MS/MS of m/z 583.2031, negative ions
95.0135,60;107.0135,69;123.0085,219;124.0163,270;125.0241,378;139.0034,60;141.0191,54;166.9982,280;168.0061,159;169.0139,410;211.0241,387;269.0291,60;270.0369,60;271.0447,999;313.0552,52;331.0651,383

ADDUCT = [M-H]-
NEUTRAL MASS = 584.2105
FORMULA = C27H36O14
DIAGNOSTIC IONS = 169.0139 = gallate
CLASS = Benzenoids > Benzene and substituted derivatives > Benzoic acids and derivatives
SMILES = CC(C)(O)C=C1C(=O)C(C)(C)C(=O)C(C)(C)C1(O)OC1OC(COC(=O)c2cc(O)c(O)c(O)c2)C(O)C(O)C1O
INSTRUMENT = Orbitrap ID-X
COLLISION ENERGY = stepped or merged NCE 20/30/60
